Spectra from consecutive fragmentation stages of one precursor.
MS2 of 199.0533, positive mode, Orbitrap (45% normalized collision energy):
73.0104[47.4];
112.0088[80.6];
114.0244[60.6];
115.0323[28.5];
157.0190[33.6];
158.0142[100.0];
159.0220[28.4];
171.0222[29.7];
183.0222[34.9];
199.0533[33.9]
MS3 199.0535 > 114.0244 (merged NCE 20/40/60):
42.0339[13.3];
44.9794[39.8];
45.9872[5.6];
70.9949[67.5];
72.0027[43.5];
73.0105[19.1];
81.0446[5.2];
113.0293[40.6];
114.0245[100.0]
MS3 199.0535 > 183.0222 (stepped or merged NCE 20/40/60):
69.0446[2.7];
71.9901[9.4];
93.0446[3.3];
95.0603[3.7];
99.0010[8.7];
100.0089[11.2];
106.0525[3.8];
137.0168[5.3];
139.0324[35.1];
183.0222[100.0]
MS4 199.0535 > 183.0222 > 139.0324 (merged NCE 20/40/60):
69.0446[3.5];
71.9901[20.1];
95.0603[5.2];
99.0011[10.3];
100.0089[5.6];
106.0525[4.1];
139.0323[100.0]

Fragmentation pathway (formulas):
C8H11N2O2S+ -(C4H5O2)-> C4H6N2S+
C8H11N2O2S+ -(CH4)-> C7H7N2O2S+ -(CO2)-> C6H7N2S+
1. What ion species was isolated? [M+H]+
2. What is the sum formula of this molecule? C8H10N2O2S
3. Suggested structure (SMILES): Cc1nc(NC2CC2)sc1C(=O)O
